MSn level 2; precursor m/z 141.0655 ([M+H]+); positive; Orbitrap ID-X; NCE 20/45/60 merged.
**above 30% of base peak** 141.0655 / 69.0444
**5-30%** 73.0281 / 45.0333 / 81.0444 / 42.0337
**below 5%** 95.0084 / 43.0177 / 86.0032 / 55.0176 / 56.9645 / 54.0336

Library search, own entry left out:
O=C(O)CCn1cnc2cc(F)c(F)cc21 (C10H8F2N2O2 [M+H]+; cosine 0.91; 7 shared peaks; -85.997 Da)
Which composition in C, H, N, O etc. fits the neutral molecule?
C6H8N2O2
Precursor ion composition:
C6H9N2O2+
MS2 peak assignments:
81.0444 C4H5N2+; 73.0281 C3H5O2+; 69.0444 C3H5N2+; 45.0333 C2H5O+
Class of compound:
Organoheterocyclic compounds / Azoles
SMILES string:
O=C(O)CCn1ccnc1
Known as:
3-(1H-imidazol-1-yl)propanoic acid
